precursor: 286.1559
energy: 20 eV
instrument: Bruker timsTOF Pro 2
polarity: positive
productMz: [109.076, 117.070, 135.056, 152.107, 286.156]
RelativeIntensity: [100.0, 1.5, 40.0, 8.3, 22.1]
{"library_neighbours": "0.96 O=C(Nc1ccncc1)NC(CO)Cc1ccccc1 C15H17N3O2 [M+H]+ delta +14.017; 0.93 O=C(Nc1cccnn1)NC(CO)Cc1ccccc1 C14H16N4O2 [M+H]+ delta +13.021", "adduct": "[M+H]+", "neutral_mass": "285.1477", "formula": "C16H19N3O2", "fragments": "152.107 C9H14NO+, 135.056 C7H7N2O+, 109.076 C6H9N2+", "smiles": "Cc1cnccc1NC(=O)NC(CO)Cc1ccccc1"}
